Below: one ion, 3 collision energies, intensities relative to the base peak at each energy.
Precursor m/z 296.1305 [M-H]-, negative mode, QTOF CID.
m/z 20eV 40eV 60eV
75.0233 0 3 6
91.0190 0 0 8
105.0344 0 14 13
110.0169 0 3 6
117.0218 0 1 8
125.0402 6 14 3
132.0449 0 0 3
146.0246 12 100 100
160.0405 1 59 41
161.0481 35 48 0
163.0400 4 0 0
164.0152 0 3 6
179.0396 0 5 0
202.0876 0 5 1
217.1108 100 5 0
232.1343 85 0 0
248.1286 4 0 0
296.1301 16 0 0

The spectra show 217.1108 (C13H15NO2-) as the strongest signal at low energy, with 146.0246 (C8H4NO2-) taking its place at high energy.
- Interpreted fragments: 232.1343 C14H18NO2-; 217.1108 C13H15NO2-; 161.0481 C9H7NO2-; 160.0405 C9H6NO2-; 146.0246 C8H4NO2-; 105.0344 C7H5O-
- Which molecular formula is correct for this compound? C15H20FNO4
- What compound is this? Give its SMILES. COc1ccc(C(=O)N(CC(=O)O)CC(C)(C)C)c(F)c1
